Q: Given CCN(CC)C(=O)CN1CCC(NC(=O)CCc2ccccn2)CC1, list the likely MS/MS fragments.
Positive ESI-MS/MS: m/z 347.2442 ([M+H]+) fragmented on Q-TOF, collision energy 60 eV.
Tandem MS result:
#Mass	Rel. Int.	Ion
78.0341	101	C5H4N+
96.0809	36	C6H10N+
106.0654	999	C7H8N+
134.0605	610	C8H8NO+
Ion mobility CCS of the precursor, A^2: 189.5
